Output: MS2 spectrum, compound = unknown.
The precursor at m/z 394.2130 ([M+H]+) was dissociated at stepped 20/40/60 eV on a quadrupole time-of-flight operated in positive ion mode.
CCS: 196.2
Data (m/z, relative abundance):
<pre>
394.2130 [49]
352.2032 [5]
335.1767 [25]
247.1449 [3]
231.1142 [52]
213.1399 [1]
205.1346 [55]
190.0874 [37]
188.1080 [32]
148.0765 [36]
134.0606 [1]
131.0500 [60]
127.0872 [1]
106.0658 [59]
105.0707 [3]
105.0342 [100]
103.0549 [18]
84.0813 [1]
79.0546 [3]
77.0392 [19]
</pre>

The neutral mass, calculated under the [M+H]+ assumption, is 394.2130 - 1.0073 = 393.2057 Da.
61 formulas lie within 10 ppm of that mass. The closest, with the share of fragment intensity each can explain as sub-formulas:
C23H27N3O3 +1.2 ppm, 100%
C20H28FN3O4 -1.7 ppm, 94%
C18H28ClN7O +3.4 ppm, 100%
C17H28N7O2P +3.8 ppm, 100%
C16H24FN9O2 +5.1 ppm, 100%
Tied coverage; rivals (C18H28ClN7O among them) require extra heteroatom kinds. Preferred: C23H27N3O3, +1.2 ppm, RDBE 12.
So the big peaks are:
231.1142 C13H15N2O2+, loss of C10H13NO
205.1346 C12H17N2O+, loss of C11H11NO2
131.0500 C9H7O+, loss of C14H21N3O2
106.0658 C7H8N+, loss of C16H20N2O3
105.0342 C7H5O+, loss of C16H23N3O2; benzoyl
Product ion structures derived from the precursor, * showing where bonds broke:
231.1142 *C(=O)NC1CCN(C(=O)c2ccccc2)CC1
205.1346 *NC1CCN(C(=O)c2ccccc2)CC1
131.0500 *C(=O)CC(*)c1ccccc1
106.0658 *NC(*)c1ccccc1
Top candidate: N-(1-benzoylpiperidin-4-yl)-3-acetamido-3-phenylpropanamide, C23H27N3O3, SMILES CC(=O)NC(CC(=O)NC1CCN(C(=O)c2ccccc2)CC1)c1ccccc1
